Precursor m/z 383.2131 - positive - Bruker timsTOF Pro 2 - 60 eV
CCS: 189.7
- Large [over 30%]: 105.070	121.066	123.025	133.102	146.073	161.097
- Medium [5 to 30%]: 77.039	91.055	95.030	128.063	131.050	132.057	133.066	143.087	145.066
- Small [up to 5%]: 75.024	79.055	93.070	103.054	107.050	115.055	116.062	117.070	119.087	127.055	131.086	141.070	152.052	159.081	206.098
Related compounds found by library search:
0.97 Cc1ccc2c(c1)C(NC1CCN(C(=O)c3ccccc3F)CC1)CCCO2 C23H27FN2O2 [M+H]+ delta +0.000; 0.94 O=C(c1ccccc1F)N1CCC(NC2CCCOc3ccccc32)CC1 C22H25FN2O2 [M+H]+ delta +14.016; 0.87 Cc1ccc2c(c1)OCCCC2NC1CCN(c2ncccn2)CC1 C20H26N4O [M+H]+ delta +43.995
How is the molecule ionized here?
[M+H]+
Elemental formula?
C23H27FN2O2
Annotate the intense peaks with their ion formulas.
132.057 C9H8O+, 131.050 C9H7O+, 123.025 C7H4FO+, 105.070 C8H9+, 103.054 C8H7+, 95.030 C6H4F+, 93.070 C7H9+, 91.055 C7H7+
Putative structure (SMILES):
Cc1ccc2c(c1)OCCCC2NC1CCN(C(=O)c2ccccc2F)CC1
